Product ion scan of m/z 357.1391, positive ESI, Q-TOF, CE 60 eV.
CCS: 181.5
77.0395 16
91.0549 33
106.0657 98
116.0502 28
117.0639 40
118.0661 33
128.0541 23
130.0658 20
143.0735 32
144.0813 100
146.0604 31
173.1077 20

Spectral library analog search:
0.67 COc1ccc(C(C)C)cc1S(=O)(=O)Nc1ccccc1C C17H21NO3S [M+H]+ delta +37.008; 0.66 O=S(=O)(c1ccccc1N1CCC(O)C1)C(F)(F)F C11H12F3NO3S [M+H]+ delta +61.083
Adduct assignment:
[M+H]+
MolecularFormula:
C18H20N4O2S
Which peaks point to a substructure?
91.0549 = benzyl/tropylium, 77.0395 = phenyl
Proposed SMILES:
NC(=O)C1(NCC(=O)Nc2cccc(CSc3ccccn3)c2)CC1
Proper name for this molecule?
1-{[({3-[(pyridin-2-ylsulfanyl)methyl]phenyl}carbamoyl)methyl]amino}cyclopropane-1-carboxamide
